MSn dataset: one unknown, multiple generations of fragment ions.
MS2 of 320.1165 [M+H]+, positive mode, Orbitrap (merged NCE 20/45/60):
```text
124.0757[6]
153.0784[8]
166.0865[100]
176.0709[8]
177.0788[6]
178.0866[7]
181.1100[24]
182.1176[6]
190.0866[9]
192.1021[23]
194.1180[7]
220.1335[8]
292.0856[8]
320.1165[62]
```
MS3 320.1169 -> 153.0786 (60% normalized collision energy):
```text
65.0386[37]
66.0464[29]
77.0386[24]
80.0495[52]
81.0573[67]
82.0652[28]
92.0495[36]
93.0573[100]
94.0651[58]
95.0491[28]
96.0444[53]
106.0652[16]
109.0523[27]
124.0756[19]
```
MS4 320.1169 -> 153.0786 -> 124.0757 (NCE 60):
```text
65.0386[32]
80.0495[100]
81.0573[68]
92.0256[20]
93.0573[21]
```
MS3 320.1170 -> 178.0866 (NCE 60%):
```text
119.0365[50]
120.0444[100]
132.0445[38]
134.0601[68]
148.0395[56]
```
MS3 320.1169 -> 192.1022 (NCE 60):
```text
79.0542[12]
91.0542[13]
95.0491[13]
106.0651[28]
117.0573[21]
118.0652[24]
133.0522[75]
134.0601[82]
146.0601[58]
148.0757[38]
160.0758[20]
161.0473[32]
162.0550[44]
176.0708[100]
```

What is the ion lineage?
C13H22NO6S+ -(C5H11O4S)-> C8H11NO2+ -(CHO)-> C7H10NO+
C13H22NO6S+ -(C3H10O4S)-> C10H12NO2+
C13H22NO6S+ -(C2H8O4S)-> C11H14NO2+
Proposed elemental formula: C13H21NO6S
Q: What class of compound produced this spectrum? Methoxybenzenes
Elucidated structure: CCN(CC(O)CS(=O)(=O)O)c1cc(OC)cc(OC)c1
What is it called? DAOS
